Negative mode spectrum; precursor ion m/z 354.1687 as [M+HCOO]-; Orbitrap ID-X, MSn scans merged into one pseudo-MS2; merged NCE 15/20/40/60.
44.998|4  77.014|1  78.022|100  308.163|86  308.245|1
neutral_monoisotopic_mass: 309.1702. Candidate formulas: C18H22F3N (+0.2 ppm), C16H19N7 (+1.0 ppm), C13H28FN3S2 (-1.2 ppm); 11 CHNOPSFCl formulas within 5 ppm. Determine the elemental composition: C16H19N7. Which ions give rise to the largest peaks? 308.163 C16H18N7-. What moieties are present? tertiary amine, benzene ring, piperidine. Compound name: N-(1-benzylpiperidin-4-yl)tetrazolo[1,5-b]pyridazin-6-amine. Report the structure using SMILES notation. c1ccc(CN2CCC(Nc3ccc4nnnn4n3)CC2)cc1.
